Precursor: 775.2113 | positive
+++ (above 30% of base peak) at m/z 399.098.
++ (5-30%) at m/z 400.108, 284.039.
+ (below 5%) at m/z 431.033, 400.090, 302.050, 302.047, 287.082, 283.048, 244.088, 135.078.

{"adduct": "[2M+Na]+", "neutral_mass": "376.1093", "formula": "C18H20N2O5S", "smiles": "COc1cc(C(=O)N2CCCC2C(=O)O)ccc1OCc1csc(C)n1", "instrument": "Bruker timsTOF Pro 2", "collision_energy": "stepped 20/40/60 eV"}
